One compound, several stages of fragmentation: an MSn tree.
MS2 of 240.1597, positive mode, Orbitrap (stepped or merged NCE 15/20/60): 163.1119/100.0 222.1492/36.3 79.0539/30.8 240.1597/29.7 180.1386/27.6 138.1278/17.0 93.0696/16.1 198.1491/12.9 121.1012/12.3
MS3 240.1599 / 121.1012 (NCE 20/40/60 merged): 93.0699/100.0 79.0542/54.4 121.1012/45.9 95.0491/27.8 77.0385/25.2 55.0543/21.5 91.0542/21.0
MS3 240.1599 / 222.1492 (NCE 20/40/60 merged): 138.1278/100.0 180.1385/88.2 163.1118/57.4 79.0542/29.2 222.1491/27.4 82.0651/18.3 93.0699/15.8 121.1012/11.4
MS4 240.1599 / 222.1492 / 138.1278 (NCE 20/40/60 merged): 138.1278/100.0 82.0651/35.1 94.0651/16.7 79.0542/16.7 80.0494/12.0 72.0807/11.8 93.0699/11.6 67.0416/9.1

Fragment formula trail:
C13H22NO3+, minus C4H9NO3 gives C9H13+
C13H22NO3+, minus H2O gives C13H20NO2+, minus C4H4O2 gives C9H16N+
adduct: [M+H]+
formula: C13H21NO3
smiles: CCCC=CC=CCC(CC(=O)O)NC(C)=O
name: (5E,7E)-3-acetamidoundeca-5,7-dienoic acid
